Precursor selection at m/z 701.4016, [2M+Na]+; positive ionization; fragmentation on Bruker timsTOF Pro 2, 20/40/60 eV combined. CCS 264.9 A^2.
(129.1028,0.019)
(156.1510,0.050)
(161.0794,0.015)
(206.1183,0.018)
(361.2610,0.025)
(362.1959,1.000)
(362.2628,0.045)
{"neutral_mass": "339.2059", "formula": "C19H25N5O", "smiles": "Cc1nnc(NC(=O)C2CCCN(Cc3ccccc3)C2)n1C1CC1"}
